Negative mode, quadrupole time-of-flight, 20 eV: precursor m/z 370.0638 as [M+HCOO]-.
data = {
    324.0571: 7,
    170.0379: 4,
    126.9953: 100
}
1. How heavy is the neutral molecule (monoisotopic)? 325.0652
2. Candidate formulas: C14H16ClN3O2S (+1.3 ppm), C7H19Cl2FN5O2P (+5.7 ppm), C13H13FN3O4P (+8.7 ppm), C10H12ClN9S (+9.6 ppm); 80 CHNOPSFCl formulas within 10 ppm
3. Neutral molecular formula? C14H16ClN3O2S
4. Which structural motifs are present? urea; benzene ring; thiazole; aryl chloride
5. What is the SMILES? Cc1ncsc1CNC(=O)NCCOc1ccc(Cl)cc1
